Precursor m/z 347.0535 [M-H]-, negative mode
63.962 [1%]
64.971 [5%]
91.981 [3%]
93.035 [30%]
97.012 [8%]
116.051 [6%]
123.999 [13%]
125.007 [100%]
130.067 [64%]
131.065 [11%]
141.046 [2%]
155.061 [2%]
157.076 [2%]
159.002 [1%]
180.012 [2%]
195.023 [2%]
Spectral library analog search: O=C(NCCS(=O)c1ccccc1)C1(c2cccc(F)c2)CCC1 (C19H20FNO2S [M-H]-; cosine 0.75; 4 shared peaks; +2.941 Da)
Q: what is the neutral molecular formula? C16H16N2O3S2
Which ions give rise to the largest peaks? 125.007 C6H5OS-, 123.999 C6H4OS-, 116.051 C8H6N-, 97.012 C5H5S-, 64.971 HO2S-
Can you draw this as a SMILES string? Cc1cc(C#N)ccc1S(=O)(=O)NCCS(=O)c1ccccc1
Which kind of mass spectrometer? Bruker timsTOF Pro 2
Collision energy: 40 eV
Collision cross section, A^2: 177.2
